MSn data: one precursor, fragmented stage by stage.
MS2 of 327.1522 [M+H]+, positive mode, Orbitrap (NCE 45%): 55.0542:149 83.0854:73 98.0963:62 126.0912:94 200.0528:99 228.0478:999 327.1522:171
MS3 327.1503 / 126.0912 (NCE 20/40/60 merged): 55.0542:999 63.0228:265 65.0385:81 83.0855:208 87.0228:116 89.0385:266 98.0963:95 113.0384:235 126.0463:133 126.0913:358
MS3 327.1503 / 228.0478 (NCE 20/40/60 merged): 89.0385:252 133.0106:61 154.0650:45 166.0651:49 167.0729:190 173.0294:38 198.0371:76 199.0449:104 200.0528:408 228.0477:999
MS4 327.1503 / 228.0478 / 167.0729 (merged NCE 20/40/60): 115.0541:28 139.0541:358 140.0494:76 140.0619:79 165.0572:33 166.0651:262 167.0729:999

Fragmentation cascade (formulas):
C19H23N2OS+, minus C12H11NS gives C7H12NO+
C19H23N2OS+, minus C6H13N gives C13H10NOS+, minus CHOS gives C12H9N+
1. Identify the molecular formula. C19H22N2OS
2. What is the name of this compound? 1-[4-(2-CYCLOPROPYL-1,3-THIAZOL-4-YL)BENZOYL]AZEPANE
3. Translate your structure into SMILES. O=C(c1ccc(-c2csc(C3CC3)n2)cc1)N1CCCCCC1
